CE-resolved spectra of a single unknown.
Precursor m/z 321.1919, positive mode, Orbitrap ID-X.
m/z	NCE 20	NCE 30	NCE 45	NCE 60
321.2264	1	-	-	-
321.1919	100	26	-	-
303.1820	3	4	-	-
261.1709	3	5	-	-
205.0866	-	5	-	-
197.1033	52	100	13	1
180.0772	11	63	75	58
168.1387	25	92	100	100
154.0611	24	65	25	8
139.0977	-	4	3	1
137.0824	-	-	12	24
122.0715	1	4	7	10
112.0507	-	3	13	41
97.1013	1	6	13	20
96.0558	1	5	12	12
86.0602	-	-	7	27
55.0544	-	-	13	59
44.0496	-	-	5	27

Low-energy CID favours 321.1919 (C16H25N4O3+), whereas high-energy CID favours 168.1387 (C10H18NO+).
Ion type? [M+H]+
Top-ranked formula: C16H24N4O3
SMILES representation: COC(=O)c1nccc(NCCNC(=O)CC2CCCCC2)n1
